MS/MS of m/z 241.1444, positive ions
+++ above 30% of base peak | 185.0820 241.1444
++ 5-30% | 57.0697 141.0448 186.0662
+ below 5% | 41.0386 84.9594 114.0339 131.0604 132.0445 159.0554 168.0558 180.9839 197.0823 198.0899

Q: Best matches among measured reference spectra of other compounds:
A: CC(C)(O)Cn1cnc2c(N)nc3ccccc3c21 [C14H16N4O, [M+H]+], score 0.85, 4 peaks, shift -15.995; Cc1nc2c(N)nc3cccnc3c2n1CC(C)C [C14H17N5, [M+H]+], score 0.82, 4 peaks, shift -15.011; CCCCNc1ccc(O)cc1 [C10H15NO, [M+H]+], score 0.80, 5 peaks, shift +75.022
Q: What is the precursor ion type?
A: [M+H]+
Q: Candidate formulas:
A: C10H21FO5 (-0.7 ppm), C6H20N6O2S (+1.2 ppm), C14H16N4 (-1.6 ppm), C13H20O4 (+4.0 ppm), C11H22F2OS (+4.9 ppm)
Q: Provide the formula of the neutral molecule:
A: C14H16N4
Q: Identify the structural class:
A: Organoheterocyclic compounds > Quinolines and derivatives > Imidazoquinolines
Q: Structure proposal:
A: CC(C)Cn1cnc2c(N)nc3ccccc3c21
Q: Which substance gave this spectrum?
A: Imiquimod
Q: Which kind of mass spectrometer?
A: Orbitrap ID-X
Q: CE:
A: merged NCE 20/45/60
